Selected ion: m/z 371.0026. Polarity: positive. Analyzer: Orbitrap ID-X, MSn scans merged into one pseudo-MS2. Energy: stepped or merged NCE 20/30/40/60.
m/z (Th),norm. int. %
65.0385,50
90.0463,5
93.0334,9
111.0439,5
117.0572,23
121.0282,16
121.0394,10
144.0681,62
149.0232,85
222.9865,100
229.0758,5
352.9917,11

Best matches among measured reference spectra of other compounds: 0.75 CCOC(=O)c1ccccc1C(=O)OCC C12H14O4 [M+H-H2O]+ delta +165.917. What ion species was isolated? [M+H]+. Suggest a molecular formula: C17H11BrN2O3. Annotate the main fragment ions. 352.9917 C17H10BrN2O2+; 229.0758 C16H9N2+; 222.9865 C9H8BrN2+; 149.0232 C8H5O3+; 144.0681 C9H8N2+; 121.0282 C7H5O2+; 93.0334 C6H5O+; 90.0463 C7H6+. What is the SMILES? O=C(O)c1ccccc1C(=O)Nc1ccc(Br)c2cccnc12.
